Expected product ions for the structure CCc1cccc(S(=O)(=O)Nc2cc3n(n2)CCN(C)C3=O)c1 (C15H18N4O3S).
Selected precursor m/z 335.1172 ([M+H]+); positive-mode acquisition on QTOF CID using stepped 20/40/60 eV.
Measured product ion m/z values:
+++ 30-100%: m/z 335.118 [C15H19N4O3S+], 165.078 [C7H9N4O+]
++ 5-30%: m/z 269.140, 166.086, 95.048
+ 0-5%: m/z 317.106 [C15H17N4O2S+], 254.117, 253.110, 123.044
